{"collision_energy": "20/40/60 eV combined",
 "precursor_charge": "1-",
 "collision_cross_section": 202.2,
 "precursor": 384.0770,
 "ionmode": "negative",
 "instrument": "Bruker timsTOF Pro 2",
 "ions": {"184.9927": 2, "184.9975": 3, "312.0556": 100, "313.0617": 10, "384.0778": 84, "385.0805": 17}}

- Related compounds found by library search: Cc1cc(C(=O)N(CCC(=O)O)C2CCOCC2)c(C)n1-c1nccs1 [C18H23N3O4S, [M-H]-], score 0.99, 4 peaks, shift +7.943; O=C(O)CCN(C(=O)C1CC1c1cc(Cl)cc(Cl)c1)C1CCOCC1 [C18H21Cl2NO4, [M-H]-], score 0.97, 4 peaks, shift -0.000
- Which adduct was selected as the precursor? [M-H]-
- Formulas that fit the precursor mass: C18H21Cl2NO4 (-1.3 ppm), C10H12F5N9S (-3.6 ppm), C16H18F2N3O2PS (+4.5 ppm), C13H14F2N7O3P (-5.5 ppm); 160 CHNOPSFCl formulas within 10 ppm
- Formula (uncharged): C18H21Cl2NO4
- Which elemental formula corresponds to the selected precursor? C18H20Cl2NO4-
- What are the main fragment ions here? 312.0556 C15H16Cl2NO2-
- What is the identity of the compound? 3-{1-[2-(2,4-dichlorophenyl)cyclopropyl]-N-(oxan-4-yl)formamido}propanoic acid
- Any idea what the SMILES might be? O=C(O)CCN(C(=O)C1CC1c1ccc(Cl)cc1Cl)C1CCOCC1
